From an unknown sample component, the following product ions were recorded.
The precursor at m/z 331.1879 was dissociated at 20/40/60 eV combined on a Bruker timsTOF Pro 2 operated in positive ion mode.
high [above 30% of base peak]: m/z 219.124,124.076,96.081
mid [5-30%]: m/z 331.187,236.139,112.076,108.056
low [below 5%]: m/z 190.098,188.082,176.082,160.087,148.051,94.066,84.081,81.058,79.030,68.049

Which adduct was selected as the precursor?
[M+H]+
So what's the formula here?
C16H22N6O2
In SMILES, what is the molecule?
CCCc1noc(CN2CCC(C(=O)Nc3ncccn3)CC2)n1
